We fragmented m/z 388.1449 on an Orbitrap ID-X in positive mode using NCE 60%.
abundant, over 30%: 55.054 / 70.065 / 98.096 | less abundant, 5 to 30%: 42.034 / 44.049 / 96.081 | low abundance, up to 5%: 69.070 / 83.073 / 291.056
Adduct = [M+H]+
Formula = C18H19ClFN7
Groups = tertiary amine; aniline nitrogen; benzene ring; piperidine; pyrimidine; aryl fluoride; aryl chloride
Smiles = CN1CCC(Nc2ncc3ncnc(Nc4ccc(F)c(Cl)c4)c3n2)CC1
Name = Falnidamol
